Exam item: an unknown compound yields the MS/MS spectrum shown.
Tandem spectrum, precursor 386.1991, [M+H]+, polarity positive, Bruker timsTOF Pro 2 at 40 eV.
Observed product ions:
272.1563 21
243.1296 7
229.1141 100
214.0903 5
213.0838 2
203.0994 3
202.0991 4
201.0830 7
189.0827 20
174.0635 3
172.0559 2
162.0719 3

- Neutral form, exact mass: 385.1914
- Looking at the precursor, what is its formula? C20H25FN5O2+
- Which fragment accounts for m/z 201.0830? C12H10FN2+
- Determine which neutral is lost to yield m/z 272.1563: C4H6N2O2
- What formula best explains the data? C20H24FN5O2
- Total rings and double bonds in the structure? 11
- Which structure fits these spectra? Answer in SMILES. COCc1noc(CN2Cc3cnn(-c4ccc(F)cc4)c3CC(C)(C)C2)n1
